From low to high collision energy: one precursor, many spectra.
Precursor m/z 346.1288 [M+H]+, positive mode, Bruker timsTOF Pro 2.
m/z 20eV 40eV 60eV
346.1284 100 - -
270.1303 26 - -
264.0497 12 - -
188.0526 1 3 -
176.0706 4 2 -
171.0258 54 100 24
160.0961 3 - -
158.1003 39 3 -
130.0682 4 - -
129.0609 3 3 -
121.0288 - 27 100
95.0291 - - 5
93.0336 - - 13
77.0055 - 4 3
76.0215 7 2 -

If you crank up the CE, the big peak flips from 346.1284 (C16H22F2NO3S+) to 121.0288 (C7H5O2+).
{"fragments": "270.1303 C14H18F2NO2+, 264.0497 C10H12F2NO3S+, 158.1003 C8H16NS+, 121.0288 C7H5O2+, 93.0336 C6H5O+", "formula": "C16H21F2NO3S", "smiles": "CCC1(CC)CN(C(=O)c2ccc(OC(F)F)cc2)CCS1=O", "name": "4-[4-(difluoromethoxy)benzoyl]-2,2-diethyl-1lambda4-thiomorpholin-1-one"}
